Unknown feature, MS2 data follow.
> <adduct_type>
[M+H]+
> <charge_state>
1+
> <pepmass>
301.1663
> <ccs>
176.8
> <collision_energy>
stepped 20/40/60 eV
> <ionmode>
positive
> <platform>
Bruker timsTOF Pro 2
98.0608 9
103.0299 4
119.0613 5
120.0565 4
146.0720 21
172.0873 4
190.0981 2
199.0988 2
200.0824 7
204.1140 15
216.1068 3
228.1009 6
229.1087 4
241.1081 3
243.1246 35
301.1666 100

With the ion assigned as [M+H]+, the free molecule has mass 301.1663 - 1.0073 = 300.1590.
Formula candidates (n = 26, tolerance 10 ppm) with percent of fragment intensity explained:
C16H20N4O2 +1.3 ppm, 98%
C9H17FN10O +6.5 ppm, 98%
C14H19F3N4 +9.5 ppm, 93%
Equal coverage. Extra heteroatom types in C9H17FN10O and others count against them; C16H20N4O2 stands (+1.3 ppm, RDBE 9).
With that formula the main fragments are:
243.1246 C13H15N4O+, loss of C3H6O
229.1087 C12H13N4O+, loss of C4H8O
200.0824 C11H10N3O+, loss of C5H11NO
172.0873 C10H10N3+, loss of C6H11NO2
146.0720 C8H8N3+, loss of C8H13NO2
119.0613 C7H7N2+, loss of C9H14N2O2
103.0299 C6H3N2+, loss of C10H18N2O2
98.0608 C5H8NO+, loss of C11H13N3O
Structure: CCc1cc(=O)[nH]c(-c2ccc(N3CCOCC3C)nc2)n1 (C16H20N4O2).
